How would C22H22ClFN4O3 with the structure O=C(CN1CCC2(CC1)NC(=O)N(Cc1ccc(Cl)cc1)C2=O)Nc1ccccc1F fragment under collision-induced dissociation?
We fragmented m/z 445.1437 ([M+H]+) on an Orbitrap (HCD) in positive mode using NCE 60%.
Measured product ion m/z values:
**abundant (> 30 %)** 70.0646	125.0146	306.1003
**less abundant (5–30 %)** 194.0920
**low abundance (≤ 5 %)** 42.0336
